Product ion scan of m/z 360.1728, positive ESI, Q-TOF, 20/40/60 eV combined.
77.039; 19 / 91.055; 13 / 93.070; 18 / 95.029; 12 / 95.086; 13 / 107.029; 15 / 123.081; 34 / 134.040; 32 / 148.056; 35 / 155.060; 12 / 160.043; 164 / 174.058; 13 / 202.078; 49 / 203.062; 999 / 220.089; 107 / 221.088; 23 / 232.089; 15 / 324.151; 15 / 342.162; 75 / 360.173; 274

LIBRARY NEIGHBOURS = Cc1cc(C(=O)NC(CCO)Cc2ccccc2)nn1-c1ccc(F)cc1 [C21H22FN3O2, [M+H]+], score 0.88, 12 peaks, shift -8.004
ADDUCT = [M+H]+
FORMULA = C19H22FN3O3
RDBE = 10
SMILES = c1(C(=O)NC2CC(O)C23CCOCC3)cc(C)n(-c2cccc(F)c2)n1
